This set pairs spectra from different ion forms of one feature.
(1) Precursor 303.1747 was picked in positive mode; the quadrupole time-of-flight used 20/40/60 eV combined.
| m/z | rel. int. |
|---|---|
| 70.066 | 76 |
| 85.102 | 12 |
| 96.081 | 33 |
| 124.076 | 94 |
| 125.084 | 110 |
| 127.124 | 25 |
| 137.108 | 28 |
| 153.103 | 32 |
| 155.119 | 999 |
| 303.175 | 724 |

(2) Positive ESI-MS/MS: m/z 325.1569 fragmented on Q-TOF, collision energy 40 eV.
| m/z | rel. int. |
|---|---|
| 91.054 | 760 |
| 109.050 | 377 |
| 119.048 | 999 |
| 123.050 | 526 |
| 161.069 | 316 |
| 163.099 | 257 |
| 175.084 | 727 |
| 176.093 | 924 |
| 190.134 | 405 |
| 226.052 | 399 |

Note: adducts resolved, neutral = 302.1674 from 303.1747 as [M+H]+, 302.1677 from 325.1569 as [M+Na]+.
- So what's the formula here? C14H26N2O3S
- Formula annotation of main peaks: from the [M+H]+ precursor, 155.119 C8H15N2O+; 125.084 C7H11NO+; 124.076 C7H10NO+; 96.081 C6H10N+; 70.066 C4H8N+
- Suggested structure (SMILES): C=CCN1CCC(N(C)S(=O)(=O)CCC(C)(C)C)C1=O
